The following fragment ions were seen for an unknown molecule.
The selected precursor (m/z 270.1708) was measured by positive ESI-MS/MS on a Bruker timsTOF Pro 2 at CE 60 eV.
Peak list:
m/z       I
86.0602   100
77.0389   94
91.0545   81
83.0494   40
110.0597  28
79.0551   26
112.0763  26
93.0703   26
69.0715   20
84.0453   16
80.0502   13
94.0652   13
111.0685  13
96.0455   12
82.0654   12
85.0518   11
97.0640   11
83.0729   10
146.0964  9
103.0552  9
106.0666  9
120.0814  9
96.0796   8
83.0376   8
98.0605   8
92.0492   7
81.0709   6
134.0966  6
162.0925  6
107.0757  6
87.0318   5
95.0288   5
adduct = [M+H]+
formula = C14H23NO4
smiles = CC(C)CC1(C(=O)N2CCOC(C(=O)O)C2)CCC1
